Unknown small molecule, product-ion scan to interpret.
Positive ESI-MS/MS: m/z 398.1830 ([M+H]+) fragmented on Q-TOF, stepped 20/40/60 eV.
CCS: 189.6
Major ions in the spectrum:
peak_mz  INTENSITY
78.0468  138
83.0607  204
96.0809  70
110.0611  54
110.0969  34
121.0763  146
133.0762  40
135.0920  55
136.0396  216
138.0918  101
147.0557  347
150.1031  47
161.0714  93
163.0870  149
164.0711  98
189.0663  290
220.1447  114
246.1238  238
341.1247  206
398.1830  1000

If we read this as [M+H]+, the neutral should be 398.1830 - 1.0073 = 397.1757 Da.
87 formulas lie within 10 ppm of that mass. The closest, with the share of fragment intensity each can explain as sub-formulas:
C20H23N5O4 +1.8 ppm, 100%
C18H28N3O5P -2.4 ppm, 100%
C19H28ClN3O4 -2.8 ppm, 100%
Parsimony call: C20H23N5O4 (+1.8 ppm, RDBE 12) beats C18H28N3O5P, which covers the fragments equally but needs more heteroatom kinds.
Main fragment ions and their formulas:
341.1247 C17H17N4O4+, loss of C3H7N
246.1238 C13H16N3O2+, loss of C7H8N2O2
189.0663 C10H9N2O2+, loss of C10H15N3O2
163.0870 C9H11N2O+, loss of C11H13N3O3
147.0557 C8H7N2O+, loss of C12H17N3O3
136.0396 C7H6NO2+, loss of C13H18N4O2
121.0763 C7H9N2+, loss of C13H15N3O4
83.0607 C4H7N2+, loss of C16H17N3O4
78.0468 C6H6+, loss of C14H18N5O4
Bond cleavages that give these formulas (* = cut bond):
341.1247 *C(=O)CCC(C(=O)NCc1ccccc1[N+](=O)[O-])C(*)c1ccnn1C
246.1238 *C(=O)C1CCC(=O)N(C2CC2)C1c1ccnn1C
136.0396 *Cc1ccccc1[N+](=O)[O-]
83.0607 *c1ccnn1C
With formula C20H23N5O4, the structure that explains the spectrum is O=[N+]([O-])c1ccccc1CNC(=O)C1CCC(=O)N(C2CC2)C1c1ccnn1C.
Stereo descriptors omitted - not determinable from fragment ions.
